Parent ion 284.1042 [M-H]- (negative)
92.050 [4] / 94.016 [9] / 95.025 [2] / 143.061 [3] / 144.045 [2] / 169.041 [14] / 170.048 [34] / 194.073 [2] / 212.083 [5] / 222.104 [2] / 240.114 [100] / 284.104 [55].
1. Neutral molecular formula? C15H15N3O3
2. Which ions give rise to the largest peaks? 240.114 C14H14N3O-, 212.083 C12H10N3O-, 170.048 C10H6N2O-, 169.041 C10H5N2O-, 94.016 C4H2N2O-
3. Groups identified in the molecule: carboxylic acid; amide; benzene ring; pyrrolidine; imidazole
4. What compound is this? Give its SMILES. O=C(O)C1CCCN1C(=O)c1cncn1-c1ccccc1
5. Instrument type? Bruker timsTOF Pro 2
6. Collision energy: stepped 20/40/60 eV
7. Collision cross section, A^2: 167.4
